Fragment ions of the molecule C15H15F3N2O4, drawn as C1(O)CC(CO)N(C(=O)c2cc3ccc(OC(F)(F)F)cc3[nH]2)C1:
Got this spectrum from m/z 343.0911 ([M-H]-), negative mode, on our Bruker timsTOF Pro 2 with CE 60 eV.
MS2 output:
> 84.9905;999
> 134.0405;454
> 200.0326;293
> 131.0373;202
> 199.0250;70
> 114.0346;51
> 257.0533;33
> 225.0297;31
> 159.0338;29
CCS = 183.5
